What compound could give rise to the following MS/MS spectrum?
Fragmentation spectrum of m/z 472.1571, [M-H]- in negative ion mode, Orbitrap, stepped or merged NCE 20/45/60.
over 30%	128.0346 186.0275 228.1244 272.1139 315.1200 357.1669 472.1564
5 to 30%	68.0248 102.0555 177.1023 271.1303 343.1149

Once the [M-H]- adduct is accounted for, M = 472.1571 + 1.0073 = 473.1644 Da.
Neutral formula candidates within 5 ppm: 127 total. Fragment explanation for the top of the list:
C17H29F2N3O8S +0.1 ppm, 100%
C19H26F2N5O5P +0.9 ppm, 100%
C20H23N7O7 -3.2 ppm, 100%
Tied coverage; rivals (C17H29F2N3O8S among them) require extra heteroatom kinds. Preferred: C20H23N7O7, -3.2 ppm, RDBE 13.
Here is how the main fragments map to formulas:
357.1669 C17H21N6O3-, loss of C3HNO4
343.1149 C15H15N6O4-, loss of pyroglutamic acid (C5H7NO3)
177.1023 C10H13N2O-, loss of C10H9N5O6
128.0346 C5H6NO3-, loss of C15H16N6O4
102.0555 C4H8NO2-, loss of C16H14N6O5
Verdict: Calcium levofolinate, formula C20H23N7O7, SMILES Nc1nc(=O)c2c([nH]1)NCC(CNc1ccc(C(=O)NC(CCC(=O)O)C(=O)O)cc1)N2C=O.
Chemical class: Pterins and derivatives
Producer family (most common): Hominidae
